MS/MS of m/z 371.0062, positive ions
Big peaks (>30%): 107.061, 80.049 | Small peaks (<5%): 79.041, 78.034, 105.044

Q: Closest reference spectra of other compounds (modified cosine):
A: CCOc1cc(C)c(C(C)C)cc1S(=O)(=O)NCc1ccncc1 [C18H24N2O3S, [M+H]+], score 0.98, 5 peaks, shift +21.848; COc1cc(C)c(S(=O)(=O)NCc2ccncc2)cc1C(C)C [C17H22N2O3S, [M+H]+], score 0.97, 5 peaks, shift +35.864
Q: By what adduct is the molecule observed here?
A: [M+H]+
Q: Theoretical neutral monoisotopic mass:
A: 369.9987
Q: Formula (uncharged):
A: C14H15BrN2O3S
Q: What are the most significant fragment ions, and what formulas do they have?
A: 107.061 C6H7N2+, 80.049 C5H6N+
Q: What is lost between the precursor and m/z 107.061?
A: C8H9BrO3S
Q: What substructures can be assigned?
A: sulfonamide, benzene ring, pyridine, aryl bromide
Q: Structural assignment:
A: CCOc1ccc(Br)cc1S(=O)(=O)NCc1ccncc1
Q: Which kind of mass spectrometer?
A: Bruker timsTOF Pro 2
Q: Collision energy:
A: 60 eV
Q: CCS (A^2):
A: 181.0
